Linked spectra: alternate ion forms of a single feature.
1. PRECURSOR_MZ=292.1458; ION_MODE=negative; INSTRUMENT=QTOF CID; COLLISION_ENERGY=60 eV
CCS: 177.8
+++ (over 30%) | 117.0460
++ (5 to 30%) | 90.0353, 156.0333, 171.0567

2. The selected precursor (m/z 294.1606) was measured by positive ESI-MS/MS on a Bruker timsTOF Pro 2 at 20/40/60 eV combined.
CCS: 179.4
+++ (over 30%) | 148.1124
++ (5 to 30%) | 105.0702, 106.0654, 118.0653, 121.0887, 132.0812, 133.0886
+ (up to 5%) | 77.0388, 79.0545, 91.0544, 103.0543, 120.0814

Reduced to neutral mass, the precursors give 293.1531 from 292.1458 as [M-H]-; 293.1533 from 294.1606 as [M+H]+.
{"formula": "C18H19N3O", "fragments": "from the [M+H]+ precursor, 148.1124 C10H14N+; 133.0886 C9H11N+; 121.0887 C8H11N+; 106.0654 C7H8N+; 105.0702 C8H9+", "smiles": "Cc1cccc(NC(C)C(=O)Nc2cccc(C#N)c2)c1C"}
